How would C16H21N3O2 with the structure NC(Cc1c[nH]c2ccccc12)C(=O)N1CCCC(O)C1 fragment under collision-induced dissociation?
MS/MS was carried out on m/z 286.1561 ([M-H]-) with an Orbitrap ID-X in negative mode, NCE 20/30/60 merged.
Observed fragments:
286.1562 = 1.00 <C16H20N3O2->,
157.0977 = 0.13 <C7H13N2O2->,
139.0871 = 0.08 <C7H11N2O->,
137.0716 = 0.06 <C7H9N2O->,
130.0657 = 0.09 <C9H8N->,
129.0578 = 0.02 <C9H7N->,
98.0606 = 0.02 <C5H8NO->,
87.0559 = 0.29 <C3H7N2O->,
74.0242 = 0.04,
72.0085 = 0.04,
41.9980 = 0.03 <CNO->
